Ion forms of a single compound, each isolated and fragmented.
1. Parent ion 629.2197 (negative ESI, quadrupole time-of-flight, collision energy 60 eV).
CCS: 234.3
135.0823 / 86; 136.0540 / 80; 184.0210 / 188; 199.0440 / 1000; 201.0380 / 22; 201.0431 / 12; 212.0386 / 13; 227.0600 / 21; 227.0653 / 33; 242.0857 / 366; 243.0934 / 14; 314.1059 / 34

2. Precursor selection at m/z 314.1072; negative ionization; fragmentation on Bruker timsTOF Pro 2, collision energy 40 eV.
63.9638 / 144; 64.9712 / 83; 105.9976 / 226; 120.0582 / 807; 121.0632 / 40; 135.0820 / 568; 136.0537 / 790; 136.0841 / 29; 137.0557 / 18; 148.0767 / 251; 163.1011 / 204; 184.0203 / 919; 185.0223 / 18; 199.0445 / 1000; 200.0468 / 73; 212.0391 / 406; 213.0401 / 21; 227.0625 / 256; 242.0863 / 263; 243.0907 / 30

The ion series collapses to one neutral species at 315.1135 from 629.2197 as [2M-H]-; 315.1145 from 314.1072 as [M-H]-.
{"formula": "C14H21NO5S", "fragments": "from the [2M-H]- precursor, 314.1059 C14H20NO5S-, 242.0857 C11H16NO3S-, 199.0440 C9H11O3S-, 135.0823 C9H11O-", "smiles": "S(=O)(=O)(c1cc(C)c(OC)c(C)c1)N(CC)C(C)C(=O)O"}
